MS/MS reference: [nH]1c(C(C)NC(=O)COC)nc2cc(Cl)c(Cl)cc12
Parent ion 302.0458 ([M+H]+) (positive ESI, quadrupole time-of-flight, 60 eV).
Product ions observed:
123.996 <0.12>
125.003 <0.14>
132.961 <0.52>
142.054 <0.14>
150.011 <0.11>
151.011 <0.08>
152.014 <0.62>
159.972 <0.32>
177.022 <1.00> [C9H6ClN2+]
178.030 <0.83>
186.984 <0.12> [C7H5Cl2N2+]
212.999 <0.21> [C9H7Cl2N2+]
